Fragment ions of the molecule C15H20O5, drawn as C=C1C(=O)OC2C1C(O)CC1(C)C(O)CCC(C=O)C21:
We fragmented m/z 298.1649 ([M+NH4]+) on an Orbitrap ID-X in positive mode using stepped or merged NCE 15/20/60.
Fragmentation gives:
91.0540 <13> C7H7+; 105.0696 <13> C8H9+; 117.0697 <16> C9H9+; 128.0619 <11> C10H8+; 129.0697 <16> C10H9+; 143.0856 <20> C11H11+; 145.1013 <12> C11H13+; 155.0853 <12> C12H11+; 156.0932 <8> C12H12+; 166.0778 <9>; 171.1171 <23> C13H15+; 181.1015 <10> C14H13+; 199.1121 <45> C14H15O+; 217.1228 <31> C14H17O2+; 227.1071 <39> C15H15O2+; 245.1175 <76> C15H17O3+; 263.1280 <100> C15H19O4+; 281.1390 <20> C15H21O5+; 298.1653 <57>
